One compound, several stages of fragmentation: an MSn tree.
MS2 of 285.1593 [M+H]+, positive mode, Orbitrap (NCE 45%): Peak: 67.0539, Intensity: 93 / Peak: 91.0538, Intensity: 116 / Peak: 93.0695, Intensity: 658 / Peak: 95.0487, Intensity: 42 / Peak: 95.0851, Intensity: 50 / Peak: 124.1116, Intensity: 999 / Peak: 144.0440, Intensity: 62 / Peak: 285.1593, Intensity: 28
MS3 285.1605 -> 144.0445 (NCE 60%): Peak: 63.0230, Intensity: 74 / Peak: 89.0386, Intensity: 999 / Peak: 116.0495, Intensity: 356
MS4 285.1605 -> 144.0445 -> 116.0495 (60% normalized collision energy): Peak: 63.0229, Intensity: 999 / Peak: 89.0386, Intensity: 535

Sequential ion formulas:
C17H21N2O2+ -(C8H15NO)-> C9H6NO+ -(CO)-> C8H6N+
{"formula": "C17H20N2O2", "class": "Organoheterocyclic compounds > Indoles and derivatives > Indolecarboxylic acids and derivatives", "name": "tropisetron", "smiles": "CN1C2CCC1CC(OC(=O)c1c[nH]c3ccccc13)C2"}
